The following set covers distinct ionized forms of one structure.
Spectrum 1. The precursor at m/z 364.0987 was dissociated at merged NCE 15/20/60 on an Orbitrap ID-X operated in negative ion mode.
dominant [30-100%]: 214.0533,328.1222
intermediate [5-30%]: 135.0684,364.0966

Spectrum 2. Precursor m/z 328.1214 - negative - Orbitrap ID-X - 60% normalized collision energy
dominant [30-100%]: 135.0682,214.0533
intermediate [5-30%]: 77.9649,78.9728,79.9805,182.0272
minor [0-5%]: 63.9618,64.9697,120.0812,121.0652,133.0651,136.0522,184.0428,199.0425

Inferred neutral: 329.1293 from 364.0987 as [M+Cl]-; 329.1287 from 328.1214 as [M-H]-
1. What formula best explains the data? C15H23NO5S
2. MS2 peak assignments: from the [M+Cl]- precursor, 328.1222 C15H22NO5S-, 214.0533 C9H12NO3S-
3. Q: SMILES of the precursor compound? COc1cc(C)c(C)cc1S(=O)(=O)NCC1(O)CCOCC1
